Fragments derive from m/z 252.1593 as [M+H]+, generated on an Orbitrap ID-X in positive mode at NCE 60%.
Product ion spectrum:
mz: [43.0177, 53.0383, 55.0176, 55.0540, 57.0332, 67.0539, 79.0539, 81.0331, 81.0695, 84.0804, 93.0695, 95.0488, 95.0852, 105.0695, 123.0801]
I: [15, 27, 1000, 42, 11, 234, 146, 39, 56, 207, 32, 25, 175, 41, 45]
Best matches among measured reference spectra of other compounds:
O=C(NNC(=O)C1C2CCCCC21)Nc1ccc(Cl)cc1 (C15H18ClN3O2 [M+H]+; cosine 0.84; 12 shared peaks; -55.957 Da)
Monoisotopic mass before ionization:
251.1521
Identify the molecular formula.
C14H21NO3
State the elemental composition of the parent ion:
C14H22NO3+
For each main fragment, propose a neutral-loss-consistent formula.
95.0852 C7H11+, 84.0804 C5H10N+, 79.0539 C6H7+, 67.0539 C5H7+, 55.0176 C3H3O+
Functional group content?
carboxylic acid, amide
Structure, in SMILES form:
O=C(NC1(C(=O)O)CCCC1)C1CC12CCCC2
